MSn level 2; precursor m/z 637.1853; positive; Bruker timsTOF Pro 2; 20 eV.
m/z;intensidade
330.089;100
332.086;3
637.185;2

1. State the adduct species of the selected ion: [2M+Na]+
2. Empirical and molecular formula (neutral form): C14H17N3O3S
